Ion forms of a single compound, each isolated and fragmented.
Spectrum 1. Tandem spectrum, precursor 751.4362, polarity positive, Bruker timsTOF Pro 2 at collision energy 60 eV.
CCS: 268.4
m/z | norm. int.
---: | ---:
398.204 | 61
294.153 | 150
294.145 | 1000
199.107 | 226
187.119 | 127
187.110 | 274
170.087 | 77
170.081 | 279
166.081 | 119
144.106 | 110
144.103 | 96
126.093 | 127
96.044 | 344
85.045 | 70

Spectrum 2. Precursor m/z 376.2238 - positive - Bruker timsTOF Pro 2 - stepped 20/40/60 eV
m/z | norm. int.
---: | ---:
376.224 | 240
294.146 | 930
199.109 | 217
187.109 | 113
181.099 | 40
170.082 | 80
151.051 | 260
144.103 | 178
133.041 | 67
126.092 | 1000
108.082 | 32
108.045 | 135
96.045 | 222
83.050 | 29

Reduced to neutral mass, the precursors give 375.2145 from 751.4362 as [2M+H]+; 375.2165 from 376.2238 as [M+H]+.
formula	C20H29N3O4
fragments	from the [2M+H]+ precursor, 294.145 C14H20N3O4+, 199.107 C9H15N2O3+, 170.081 C8H12NO3+, 126.093 C7H12NO+, 96.044 C5H6NO+
smiles	O=C(O)CC1CCCN(C(=O)NCc2ccc(OC3CCCCC3)nc2)C1
